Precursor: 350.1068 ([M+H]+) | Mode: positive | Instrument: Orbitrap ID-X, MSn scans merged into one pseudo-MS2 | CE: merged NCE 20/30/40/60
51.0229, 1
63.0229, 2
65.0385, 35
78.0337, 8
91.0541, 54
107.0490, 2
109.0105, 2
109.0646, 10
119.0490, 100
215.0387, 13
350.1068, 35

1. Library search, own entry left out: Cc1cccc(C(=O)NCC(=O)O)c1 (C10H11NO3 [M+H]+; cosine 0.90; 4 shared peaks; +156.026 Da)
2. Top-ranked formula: C18H15N5OS
3. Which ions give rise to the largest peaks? 215.0387 C10H7N4S+, 119.0490 C8H7O+, 91.0541 C7H7+
4. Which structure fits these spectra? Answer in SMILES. Cc1ccccc1C(=O)NCc1nnc2ccc(-c3ccsc3)nn12
